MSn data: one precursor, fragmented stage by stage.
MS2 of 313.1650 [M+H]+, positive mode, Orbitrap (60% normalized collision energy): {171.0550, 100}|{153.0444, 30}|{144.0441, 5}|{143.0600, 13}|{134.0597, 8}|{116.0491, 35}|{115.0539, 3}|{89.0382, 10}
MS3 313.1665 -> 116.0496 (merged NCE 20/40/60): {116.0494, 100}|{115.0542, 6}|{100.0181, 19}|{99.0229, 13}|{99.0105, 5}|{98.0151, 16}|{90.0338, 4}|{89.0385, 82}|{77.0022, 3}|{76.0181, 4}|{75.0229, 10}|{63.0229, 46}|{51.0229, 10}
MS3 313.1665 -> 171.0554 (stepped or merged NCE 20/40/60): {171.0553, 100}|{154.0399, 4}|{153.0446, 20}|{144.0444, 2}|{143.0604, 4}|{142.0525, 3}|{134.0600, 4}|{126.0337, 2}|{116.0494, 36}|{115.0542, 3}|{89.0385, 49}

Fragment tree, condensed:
C17H21N4O2+ -(C9H15N3O2)-> C8H6N+
C17H21N4O2+ -(C7H14N2O)-> C10H7N2O+
Molecular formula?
C17H20N4O2
Structure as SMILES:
CC(=O)N1CCC(NC(=O)c2ccccc2-c2cn[nH]c2)CC1
Best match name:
N-(1-acetylpiperidin-4-yl)-2-(1H-pyrazol-4-yl)benzamide
